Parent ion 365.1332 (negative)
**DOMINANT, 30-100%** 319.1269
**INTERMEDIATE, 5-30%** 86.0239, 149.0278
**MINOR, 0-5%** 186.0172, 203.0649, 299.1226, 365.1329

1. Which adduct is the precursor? [M+HCOO]-
2. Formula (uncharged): C14H19F3N2O3
3. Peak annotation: 319.1269 C14H18F3N2O3-; 186.0172 C8H3F3NO-; 86.0239 C3H4NO2-
4. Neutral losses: CH2O2 (formic acid from the adduct) to 319.1269
5. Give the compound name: 3-(2-hydroxyethyl)-1-{[4-(propan-2-yloxy)-2-(trifluoromethyl)phenyl]methyl}urea
6. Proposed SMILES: CC(C)Oc1ccc(CNC(=O)NCCO)c(C(F)(F)F)c1
7. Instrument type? Bruker timsTOF Pro 2
8. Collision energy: stepped 20/40/60 eV
9. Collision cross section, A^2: 186.8
